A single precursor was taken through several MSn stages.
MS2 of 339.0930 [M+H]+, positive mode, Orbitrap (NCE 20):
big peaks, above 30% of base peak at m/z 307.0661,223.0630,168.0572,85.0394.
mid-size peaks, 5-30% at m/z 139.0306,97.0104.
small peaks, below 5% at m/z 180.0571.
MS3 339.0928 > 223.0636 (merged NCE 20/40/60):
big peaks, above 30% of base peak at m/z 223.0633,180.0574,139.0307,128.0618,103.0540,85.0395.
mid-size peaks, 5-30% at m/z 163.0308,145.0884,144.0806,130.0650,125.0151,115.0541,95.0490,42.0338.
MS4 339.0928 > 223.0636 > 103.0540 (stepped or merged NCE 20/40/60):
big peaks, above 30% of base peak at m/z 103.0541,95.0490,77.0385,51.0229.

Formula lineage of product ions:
C16H20ClN2O2S+ -(C5H8OS)-> C11H12ClN2O+ -(C3H5ClN2O)-> C8H7+
1. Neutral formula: C16H19ClN2O2S
2. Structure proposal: c1ccc(CNC(=O)NCC(C)(OC)c2cccc(Cl)c2)s1
